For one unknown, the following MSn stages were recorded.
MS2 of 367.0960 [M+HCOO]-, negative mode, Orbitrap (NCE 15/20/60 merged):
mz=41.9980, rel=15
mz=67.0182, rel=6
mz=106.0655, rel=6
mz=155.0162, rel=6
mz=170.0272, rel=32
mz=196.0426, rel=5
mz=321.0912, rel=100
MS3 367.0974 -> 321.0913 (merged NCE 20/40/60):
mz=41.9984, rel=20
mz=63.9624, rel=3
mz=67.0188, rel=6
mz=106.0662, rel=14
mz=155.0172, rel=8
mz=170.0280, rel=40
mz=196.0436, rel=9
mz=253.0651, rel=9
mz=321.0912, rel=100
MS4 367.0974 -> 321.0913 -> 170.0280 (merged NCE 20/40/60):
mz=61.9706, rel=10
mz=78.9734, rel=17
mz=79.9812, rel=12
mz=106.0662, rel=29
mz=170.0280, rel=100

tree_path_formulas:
C16H19N2O6S- -(CH2O2)-> C15H17N2O4S- -(C8H9NO2)-> C7H8NO2S-
Question: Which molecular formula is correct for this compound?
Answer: C15H18N2O4S
Question: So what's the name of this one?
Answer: N-(3-{[(4-methylphenyl)sulfonyl]amino}propyl)-2-furamide
Question: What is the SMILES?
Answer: Cc1ccc(S(=O)(=O)NCCCNC(=O)c2ccco2)cc1
